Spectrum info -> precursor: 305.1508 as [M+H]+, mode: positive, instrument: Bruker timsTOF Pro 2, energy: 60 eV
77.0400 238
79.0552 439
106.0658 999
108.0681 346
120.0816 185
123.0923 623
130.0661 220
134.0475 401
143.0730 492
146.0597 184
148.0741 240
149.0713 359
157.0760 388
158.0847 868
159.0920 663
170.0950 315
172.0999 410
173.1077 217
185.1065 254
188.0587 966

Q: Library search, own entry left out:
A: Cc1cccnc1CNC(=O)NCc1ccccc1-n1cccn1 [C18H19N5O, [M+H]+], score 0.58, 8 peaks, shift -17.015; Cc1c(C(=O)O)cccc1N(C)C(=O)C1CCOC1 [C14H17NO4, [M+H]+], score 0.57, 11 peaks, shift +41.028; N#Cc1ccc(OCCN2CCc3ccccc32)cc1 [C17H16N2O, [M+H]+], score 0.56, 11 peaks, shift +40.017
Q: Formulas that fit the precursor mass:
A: C16H20N2O4 (+4.0 ppm), C11H18F2N6O2 (-7.9 ppm), C12H22FN4O2P (-9.6 ppm); 31 CHNOPSFCl formulas within 10 ppm
Q: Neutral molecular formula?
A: C16H20N2O4
Q: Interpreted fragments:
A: 188.0587 C10H8N2O2+; 172.0999 C11H12N2+; 159.0920 C10H11N2+; 158.0847 C10H10N2+; 157.0760 C10H9N2+; 123.0923 C7H11N2+; 106.0658 C7H8N+; 79.0552 C6H7+
Q: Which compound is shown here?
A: 1-{[3-(N-methylacetamido)phenyl]carbamoyl}cyclopentane-1-carboxylic acid
Q: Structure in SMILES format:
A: CC(=O)N(C)c1cccc(NC(=O)C2(C(=O)O)CCCC2)c1
